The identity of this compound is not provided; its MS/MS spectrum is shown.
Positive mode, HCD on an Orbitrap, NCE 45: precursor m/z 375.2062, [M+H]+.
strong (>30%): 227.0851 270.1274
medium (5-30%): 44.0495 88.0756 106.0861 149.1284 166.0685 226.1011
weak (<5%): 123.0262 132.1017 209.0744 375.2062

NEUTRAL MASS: 374.1988
PRECURSOR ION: C16H31N4O4S+
FRAGMENTS: 270.1274 C12H20N3O2S+; 227.0851 C10H15N2O2S+; 226.1011 C10H16N3OS+
FORMULA: C16H30N4O4S
RDBE: 4
GROUPS: amide; primary amine; urea; thioether
SMILES: NCCOCCOCCNC(=O)CCCCC1SCC2NC(=O)NC21
